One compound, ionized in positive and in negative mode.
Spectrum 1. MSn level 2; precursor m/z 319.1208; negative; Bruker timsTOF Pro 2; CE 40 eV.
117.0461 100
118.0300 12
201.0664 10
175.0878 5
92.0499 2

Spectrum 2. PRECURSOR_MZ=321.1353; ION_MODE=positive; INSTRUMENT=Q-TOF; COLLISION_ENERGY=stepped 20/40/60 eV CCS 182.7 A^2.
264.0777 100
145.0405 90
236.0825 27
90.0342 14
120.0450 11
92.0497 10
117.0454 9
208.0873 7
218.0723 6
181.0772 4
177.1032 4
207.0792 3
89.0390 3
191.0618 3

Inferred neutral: 320.1281 from 319.1208 as [M-H]-, 320.1280 from 321.1353 as [M+H]+
Formula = C18H16N4O2
Fragments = from the [M-H]- precursor, 201.0664 C11H9N2O2-, 175.0878 C10H11N2O-, 118.0300 C7H4NO-, 117.0461 C7H5N2-
Smiles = C(=O)(Nc1cccc(C(=O)NC2CC2)c1)c1n[nH]c2ccccc12
